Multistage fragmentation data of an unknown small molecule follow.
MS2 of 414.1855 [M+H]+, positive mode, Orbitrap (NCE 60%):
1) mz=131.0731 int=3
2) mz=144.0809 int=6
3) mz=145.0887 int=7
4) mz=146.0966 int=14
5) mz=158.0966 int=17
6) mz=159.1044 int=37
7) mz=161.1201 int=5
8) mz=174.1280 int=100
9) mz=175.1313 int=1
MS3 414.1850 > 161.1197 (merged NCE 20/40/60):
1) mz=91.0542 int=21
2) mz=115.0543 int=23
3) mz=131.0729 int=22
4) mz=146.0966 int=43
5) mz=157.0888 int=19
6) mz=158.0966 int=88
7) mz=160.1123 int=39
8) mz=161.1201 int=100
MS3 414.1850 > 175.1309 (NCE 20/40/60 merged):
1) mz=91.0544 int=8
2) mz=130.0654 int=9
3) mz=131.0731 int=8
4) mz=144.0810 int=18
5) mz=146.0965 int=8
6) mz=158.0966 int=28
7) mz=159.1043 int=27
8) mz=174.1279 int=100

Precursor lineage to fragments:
C22H28N3O3S+ -(C11H13N2O3S)-> C11H15N+
MolecularFormula:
C22H27N3O3S
Can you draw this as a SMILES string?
Cc1cc(C)c2c(c1)N(CC(=O)N1c3ccc(S(N)(=O)=O)cc3CC1C)CCC2
